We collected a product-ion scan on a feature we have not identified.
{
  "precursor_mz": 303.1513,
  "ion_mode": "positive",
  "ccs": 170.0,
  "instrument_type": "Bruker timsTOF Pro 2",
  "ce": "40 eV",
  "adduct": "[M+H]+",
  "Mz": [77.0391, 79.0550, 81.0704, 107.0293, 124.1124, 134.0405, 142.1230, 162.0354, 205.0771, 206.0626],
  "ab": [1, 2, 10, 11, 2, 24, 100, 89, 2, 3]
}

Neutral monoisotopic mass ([M+H]+): 303.1513 - 1.0073 = 302.1440 Da
My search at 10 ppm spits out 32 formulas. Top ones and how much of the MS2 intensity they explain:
C8H21F2N6O2P +2.8 ppm, 84%
C17H19FN2O2 +3.2 ppm, 99%
C20H18N2O +7.0 ppm, 86%
C10H16F2N8O +8.3 ppm, 64%
C17H19FN2O2 accounts for m/z 134.0405 as C8H5FN+, something the runner-up C20H18N2O cannot do.
Scoring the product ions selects C17H19FN2O2 (mass error +3.2 ppm, RDBE 9).
Top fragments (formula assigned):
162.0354 C9H5FNO+, loss of C8H15NO
142.1230 C8H16NO+, loss of C9H4FNO
134.0405 C8H5FN+, loss of C9H15NO2
81.0704 C6H9+, loss of C11H11FN2O2
Fragment-to-structure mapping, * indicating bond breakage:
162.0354 *C(=O)c1cc2c(F)cccc2[nH]1
142.1230 *N1CCOC2CCCCC21
134.0405 *c1cc2c(F)cccc2[nH]1
81.0704 *C1CCCCC1*
Spectrum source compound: O=C(c1cc2c(F)cccc2[nH]1)N1CCOC2CCCCC21, C17H19FN2O2.
